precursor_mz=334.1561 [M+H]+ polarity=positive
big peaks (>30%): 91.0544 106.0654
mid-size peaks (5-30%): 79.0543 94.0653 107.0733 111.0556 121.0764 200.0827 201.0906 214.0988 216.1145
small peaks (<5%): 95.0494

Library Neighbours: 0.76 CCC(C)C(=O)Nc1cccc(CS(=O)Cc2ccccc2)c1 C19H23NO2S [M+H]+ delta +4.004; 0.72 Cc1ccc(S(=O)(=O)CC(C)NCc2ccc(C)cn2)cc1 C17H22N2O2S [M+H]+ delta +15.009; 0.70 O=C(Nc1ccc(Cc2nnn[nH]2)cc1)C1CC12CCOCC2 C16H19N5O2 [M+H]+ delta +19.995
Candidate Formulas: C12H21ClFN7O (+2.4 ppm), C11H26Cl2FN5O (-3.1 ppm), C20H19N3O2 (+3.3 ppm); 23 CHNOPSFCl formulas within 5 ppm
Formula: C20H19N3O2
Diagnostic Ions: 91.0544 = benzyl/tropylium
Rdbe: 13
Smiles: Cc1ccc(Oc2ccc(N(C)C(=O)Cc3ccccc3)cc2)nn1
Instrument: Orbitrap ID-X
Collision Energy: NCE 60%
